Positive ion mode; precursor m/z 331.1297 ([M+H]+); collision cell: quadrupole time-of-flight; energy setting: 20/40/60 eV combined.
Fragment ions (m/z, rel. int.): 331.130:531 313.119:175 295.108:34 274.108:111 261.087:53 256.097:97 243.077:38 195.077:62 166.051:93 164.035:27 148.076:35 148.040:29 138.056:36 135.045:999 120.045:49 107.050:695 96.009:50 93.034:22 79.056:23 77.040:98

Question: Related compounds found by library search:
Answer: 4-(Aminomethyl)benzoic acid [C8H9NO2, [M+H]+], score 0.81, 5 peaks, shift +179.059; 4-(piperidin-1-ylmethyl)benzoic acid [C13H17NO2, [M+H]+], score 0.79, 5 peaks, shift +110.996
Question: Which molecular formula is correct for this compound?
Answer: C17H18N2O5
Question: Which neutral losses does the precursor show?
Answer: H2O (water) to 313.119
Question: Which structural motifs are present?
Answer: carboxylic acid; amide; benzene ring
Question: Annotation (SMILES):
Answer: CN(Cc1ccc(C(=O)O)cc1)C(=O)c1ncoc1C1CCCO1
Question: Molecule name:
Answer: 4-({N-methyl-1-[5-(oxolan-2-yl)-1,3-oxazol-4-yl]formamido}methyl)benzoic acid
